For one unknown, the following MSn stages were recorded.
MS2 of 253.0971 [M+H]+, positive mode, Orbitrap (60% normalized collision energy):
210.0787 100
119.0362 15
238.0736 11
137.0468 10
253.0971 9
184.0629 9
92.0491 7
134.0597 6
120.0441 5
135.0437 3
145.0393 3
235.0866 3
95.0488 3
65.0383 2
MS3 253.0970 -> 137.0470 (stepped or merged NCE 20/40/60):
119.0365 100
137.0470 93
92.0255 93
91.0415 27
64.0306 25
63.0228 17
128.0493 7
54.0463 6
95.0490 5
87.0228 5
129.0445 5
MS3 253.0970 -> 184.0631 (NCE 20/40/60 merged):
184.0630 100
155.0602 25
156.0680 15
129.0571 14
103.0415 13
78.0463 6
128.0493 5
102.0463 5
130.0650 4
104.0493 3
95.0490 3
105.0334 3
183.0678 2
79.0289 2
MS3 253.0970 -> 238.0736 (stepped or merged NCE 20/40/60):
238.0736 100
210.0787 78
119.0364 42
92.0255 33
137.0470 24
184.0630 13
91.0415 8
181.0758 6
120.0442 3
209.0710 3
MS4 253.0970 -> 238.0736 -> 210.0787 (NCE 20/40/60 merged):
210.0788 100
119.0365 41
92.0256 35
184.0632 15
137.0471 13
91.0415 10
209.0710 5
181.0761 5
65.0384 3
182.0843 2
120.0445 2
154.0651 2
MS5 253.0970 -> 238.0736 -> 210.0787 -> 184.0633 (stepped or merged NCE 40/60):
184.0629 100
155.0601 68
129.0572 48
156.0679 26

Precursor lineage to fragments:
C15H13N2O2+ -(CH3)-> C14H10N2O2+ -(CO)-> C13H10N2O+ -(C2H2)-> C11H8N2O+
- Suggest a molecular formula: C15H12N2O2
- Structure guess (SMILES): COc1cccc(-c2nc(=O)c3ccccc3[nH]2)c1
- Any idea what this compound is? 2-(3-methoxyphenyl)quinazolin-4(3H)-one
